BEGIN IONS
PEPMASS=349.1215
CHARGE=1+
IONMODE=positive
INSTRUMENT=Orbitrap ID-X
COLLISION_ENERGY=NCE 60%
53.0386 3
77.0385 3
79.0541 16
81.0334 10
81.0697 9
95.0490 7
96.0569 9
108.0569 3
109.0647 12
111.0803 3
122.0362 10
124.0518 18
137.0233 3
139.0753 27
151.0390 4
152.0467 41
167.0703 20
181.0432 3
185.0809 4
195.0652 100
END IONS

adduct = [M+H]+
formula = C17H20N2O4S
smiles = COc1cc(C(=O)Nc2nc3c(s2)CCCC3)cc(OC)c1OC
